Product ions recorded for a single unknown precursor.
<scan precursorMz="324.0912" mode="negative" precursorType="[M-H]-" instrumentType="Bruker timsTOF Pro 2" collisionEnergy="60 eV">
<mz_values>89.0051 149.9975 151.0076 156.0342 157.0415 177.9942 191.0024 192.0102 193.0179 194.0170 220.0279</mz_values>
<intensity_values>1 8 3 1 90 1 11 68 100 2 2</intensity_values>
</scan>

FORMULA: C18H16ClN3O
SMILES: O=c1[nH]c(CN2CCc3ccccc3C2)nc2cc(Cl)ccc12
